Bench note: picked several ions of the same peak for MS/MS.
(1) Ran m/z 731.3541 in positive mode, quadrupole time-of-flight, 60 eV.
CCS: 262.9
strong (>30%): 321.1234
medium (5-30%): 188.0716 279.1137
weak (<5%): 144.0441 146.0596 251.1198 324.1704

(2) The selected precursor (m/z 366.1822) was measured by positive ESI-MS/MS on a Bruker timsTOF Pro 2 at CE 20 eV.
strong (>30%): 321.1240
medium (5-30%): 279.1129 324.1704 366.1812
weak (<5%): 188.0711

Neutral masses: 365.1734 from 731.3541 as [2M+H]+, 365.1749 from 366.1822 as [M+H]+.
Q: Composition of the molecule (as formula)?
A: C21H23N3O3
Q: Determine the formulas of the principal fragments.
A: from the [2M+H]+ precursor, 321.1234 C19H17N2O3+; 279.1137 C17H15N2O2+; 188.0716 C11H10NO2+
Q: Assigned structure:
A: N1(C(C)=O)CCc2cc(C(=O)Nc3cc(C(=O)NCC)ccc3C)ccc21
